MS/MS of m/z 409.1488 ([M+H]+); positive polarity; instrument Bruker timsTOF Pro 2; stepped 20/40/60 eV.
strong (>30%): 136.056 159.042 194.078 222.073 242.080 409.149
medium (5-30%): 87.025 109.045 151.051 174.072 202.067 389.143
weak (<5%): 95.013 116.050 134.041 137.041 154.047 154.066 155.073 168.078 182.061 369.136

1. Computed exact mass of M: 408.1409
2. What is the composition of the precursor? C19H20F3N4O3+
3. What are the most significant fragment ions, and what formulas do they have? 389.143 C19H19F2N4O3+, 242.080 C12H11F3NO+, 159.042 C8H6F3+, 109.045 C7H6F+
4. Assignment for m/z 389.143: C19H19F2N4O3+
5. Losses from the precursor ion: FH (hydrogen fluoride) to 389.143
6. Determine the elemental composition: C19H19F3N4O3
7. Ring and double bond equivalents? 11
8. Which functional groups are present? amide; lactam; benzene ring; trifluoromethyl
9. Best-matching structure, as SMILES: CCn1nc(C(=O)NC2CC(=O)N(Cc3ccccc3C(F)(F)F)C2)ccc1=O
